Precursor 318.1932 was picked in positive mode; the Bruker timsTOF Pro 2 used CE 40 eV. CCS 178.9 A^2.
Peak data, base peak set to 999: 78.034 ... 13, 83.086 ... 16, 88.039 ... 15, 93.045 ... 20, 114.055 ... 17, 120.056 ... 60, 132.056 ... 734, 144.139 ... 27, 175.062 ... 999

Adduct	[M+H]+
Neutral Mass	317.1852
Precursor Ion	C16H24N5O2+
Fragments	175.062 C8H7N4O+; 132.056 C7H6N3+; 120.056 C6H6N3+
Formula	C16H23N5O2
Rdbe	8
Groups	urea, pyridine, morpholine
Smiles	CC(C)CC1COCCN1C(=O)NCc1nnc2ccccn12
